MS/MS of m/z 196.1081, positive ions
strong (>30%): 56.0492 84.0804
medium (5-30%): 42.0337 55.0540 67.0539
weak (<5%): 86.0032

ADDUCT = [M+H]+
FORMULA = C9H13N3O2
FRAGMENTS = 84.0804 C5H10N+; 56.0492 C3H6N+; 55.0540 C4H7+
DIAGNOSTIC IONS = 84.0804 = tetrahydropyridinium (piperidine type)
RDBE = 5
SMILES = O=C(O)c1ccn(C2CCCNC2)n1
INSTRUMENT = Orbitrap ID-X
COLLISION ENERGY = 60% (normalized)
